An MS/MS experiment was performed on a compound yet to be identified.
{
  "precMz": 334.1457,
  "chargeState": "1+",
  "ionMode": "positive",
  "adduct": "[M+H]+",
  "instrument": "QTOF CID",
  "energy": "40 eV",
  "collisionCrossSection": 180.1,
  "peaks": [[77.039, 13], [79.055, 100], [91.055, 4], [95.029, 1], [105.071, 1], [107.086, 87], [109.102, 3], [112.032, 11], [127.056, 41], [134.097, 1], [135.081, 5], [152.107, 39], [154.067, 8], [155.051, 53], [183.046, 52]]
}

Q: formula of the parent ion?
C18H21FNO4+
Major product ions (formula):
183.046 C9H8FO3+, 155.051 C8H8FO2+, 152.107 C9H14NO+, 127.056 C7H8FO+, 107.086 C8H11+
What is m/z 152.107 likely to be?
C9H14NO+
From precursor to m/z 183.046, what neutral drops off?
C9H13NO
Substructure-indicative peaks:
91.055 = benzyl/tropylium; 77.039 = phenyl
What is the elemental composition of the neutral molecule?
C18H20FNO4
Identify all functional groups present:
carboxylic acid; amide; methoxy; benzene ring; aryl fluoride
2D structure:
C1=CC2CCC1C(C(=O)NC(C(=O)O)c1ccc(OC)c(F)c1)C2
